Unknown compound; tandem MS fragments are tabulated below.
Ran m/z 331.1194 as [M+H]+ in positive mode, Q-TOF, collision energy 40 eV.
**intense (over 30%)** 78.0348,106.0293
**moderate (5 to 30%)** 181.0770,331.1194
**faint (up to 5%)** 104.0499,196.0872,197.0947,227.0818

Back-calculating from [M+H]+, 331.1194 - 1.0073 yields a neutral mass of 330.1121 Da.
Mass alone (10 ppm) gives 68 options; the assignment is C19H14N4O2, error +1.4 ppm, RDBE 15.
How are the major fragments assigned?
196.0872 C12H10N3+, loss of C7H5NO2
181.0770 C12H9N2+, loss of C7H6N2O2
106.0293 C6H4NO+, loss of C13H11N3O
78.0348 C5H4N+, loss of C14H11N3O2
Product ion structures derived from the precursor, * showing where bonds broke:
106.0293 *C(=O)c1cccnc1
78.0348 *c1cccnc1
Answer: C19H14N4O2, O=C(Nc1cc(-c2ccoc2)nn1-c1ccccc1)c1cccnc1
